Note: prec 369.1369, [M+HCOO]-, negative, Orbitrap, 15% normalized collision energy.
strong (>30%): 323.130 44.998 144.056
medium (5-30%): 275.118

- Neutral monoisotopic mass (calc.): 324.1386
- Neutral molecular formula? C18H17FN4O
- Top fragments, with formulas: 323.130 C18H16FN4O-
- Tentative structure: N(CCn1cc(-c2ccccc2)nn1)C(=O)c1cccc(C)c1F
